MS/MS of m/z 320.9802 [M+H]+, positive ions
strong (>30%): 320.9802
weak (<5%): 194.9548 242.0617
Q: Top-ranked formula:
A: C12H9BrN4S
Q: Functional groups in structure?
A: benzene ring, aryl bromide
Q: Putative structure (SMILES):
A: Brc1ccc(-c2nn3c(C4CC4)nnc3s2)cc1
Q: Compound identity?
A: 6-(4-bromophenyl)-3-cyclopropyl[1,2,4]triazolo[3,4-b][1,3,4]thiadiazole
Q: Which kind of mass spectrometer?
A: Orbitrap ID-X
Q: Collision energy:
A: NCE 20
